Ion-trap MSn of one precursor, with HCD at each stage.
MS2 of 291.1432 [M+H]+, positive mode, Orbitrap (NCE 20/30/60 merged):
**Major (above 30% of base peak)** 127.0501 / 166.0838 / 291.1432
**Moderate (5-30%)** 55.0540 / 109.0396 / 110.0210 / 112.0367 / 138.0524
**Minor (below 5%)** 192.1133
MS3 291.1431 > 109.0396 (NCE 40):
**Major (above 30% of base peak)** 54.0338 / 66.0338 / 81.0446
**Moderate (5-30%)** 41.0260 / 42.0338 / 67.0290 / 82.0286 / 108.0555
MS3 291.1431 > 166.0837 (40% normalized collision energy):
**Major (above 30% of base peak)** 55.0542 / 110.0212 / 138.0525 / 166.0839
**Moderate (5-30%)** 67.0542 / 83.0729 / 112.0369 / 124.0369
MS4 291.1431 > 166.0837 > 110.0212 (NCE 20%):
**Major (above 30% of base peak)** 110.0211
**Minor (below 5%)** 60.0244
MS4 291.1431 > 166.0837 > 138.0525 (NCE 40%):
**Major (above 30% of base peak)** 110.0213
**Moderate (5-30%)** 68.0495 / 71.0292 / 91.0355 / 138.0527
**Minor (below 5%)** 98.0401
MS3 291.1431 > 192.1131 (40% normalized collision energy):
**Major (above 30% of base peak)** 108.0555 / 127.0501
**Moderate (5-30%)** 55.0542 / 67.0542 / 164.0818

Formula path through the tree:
C12H18F3N4O+ -(C7H13F3N2)-> C5H5N2O+
C12H18F3N4O+ -(C5H7N3O)-> C7H11F3N+ -(C4H8)-> C3H3F3N+
C12H18F3N4O+ -(C5H7N3O)-> C7H11F3N+ -(C2H4)-> C5H7F3N+
C12H18F3N4O+ -(C2H4F3N)-> C10H14N3O+
FORMULA: C12H17F3N4O
SMILES: Cc1ncc(C(=O)NC2CCN(CC(F)(F)F)CC2)[nH]1
